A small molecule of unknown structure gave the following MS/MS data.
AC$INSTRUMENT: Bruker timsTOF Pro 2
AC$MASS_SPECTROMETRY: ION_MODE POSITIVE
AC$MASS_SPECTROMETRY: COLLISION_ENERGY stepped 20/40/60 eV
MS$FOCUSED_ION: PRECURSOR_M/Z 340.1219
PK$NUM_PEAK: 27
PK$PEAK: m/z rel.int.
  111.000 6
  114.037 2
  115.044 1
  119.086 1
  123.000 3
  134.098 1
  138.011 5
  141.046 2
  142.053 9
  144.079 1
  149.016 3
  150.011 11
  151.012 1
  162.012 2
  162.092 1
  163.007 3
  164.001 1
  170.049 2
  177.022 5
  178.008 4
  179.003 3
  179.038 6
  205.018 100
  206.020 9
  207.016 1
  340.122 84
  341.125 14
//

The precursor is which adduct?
[M+H]+
Precursor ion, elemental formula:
C19H19ClN3O+
Propose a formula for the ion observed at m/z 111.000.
C6H4Cl+
Proposed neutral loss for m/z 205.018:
C9H13N
Which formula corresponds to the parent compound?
C19H18ClN3O
Functional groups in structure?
amide; benzene ring; pyrazole; aryl chloride
Deduced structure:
CCc1cccc(C)c1NC(=O)c1cnn(-c2ccc(Cl)cc2)c1
What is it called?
1-(4-chlorophenyl)-N-(2-ethyl-6-methylphenyl)-1H-pyrazole-4-carboxamide
